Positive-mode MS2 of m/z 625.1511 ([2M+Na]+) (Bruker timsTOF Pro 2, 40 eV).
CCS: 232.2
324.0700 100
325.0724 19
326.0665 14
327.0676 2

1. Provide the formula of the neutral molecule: C13H19NO3S2
